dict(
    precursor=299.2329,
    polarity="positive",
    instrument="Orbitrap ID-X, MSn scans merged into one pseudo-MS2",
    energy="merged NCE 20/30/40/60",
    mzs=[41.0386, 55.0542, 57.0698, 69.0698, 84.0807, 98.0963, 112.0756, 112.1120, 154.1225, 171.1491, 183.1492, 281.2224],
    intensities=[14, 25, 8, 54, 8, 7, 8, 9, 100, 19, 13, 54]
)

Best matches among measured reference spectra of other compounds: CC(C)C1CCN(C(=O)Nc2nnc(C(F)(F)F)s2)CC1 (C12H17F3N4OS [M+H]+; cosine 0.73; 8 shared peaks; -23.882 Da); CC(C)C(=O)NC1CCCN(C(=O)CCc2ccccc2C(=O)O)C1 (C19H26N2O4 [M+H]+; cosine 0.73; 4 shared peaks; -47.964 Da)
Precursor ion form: [M+H]+
Calculate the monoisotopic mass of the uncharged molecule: 298.2256
Possible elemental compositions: C16H30N2O3 (-0.1 ppm)
Chemical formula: C16H30N2O3
Which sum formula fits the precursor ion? C16H31N2O3+
Assign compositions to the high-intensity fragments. 281.2224 C16H29N2O2+; 183.1492 C10H19N2O+; 171.1491 C9H19N2O+; 154.1225 C9H16NO+; 112.1120 C7H14N+; 69.0698 C5H9+; 55.0542 C4H7+; 41.0386 C3H5+
Write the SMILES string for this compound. CC1(C)CCCN(C(=O)NCCC2(O)CCOCC2)CC1
